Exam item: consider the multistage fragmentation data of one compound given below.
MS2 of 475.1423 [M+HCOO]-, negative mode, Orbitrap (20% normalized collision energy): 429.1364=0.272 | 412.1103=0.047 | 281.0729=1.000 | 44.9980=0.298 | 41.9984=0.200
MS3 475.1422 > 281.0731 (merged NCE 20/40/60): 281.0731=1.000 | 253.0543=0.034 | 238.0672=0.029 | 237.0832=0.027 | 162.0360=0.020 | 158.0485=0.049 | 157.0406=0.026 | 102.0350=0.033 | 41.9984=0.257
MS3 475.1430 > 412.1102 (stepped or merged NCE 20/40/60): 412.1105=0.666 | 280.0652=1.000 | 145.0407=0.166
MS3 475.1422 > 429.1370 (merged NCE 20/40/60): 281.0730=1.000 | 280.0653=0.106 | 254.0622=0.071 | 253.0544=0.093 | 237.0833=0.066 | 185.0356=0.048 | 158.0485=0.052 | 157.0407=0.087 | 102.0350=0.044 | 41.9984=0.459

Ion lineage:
C25H20FN4O5- -(C9H10N2O3)-> C16H10FN2O2-
C25H20FN4O5- -(CH5NO2)-> C24H15FN3O3-
C25H20FN4O5- -(CH2O2)-> C24H18FN4O3-
{"formula": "C24H19FN4O3", "smiles": "NC(=O)Nc1ccc(CNC(=O)c2ccccc2-c2ncc(-c3ccc(F)cc3)o2)cc1"}
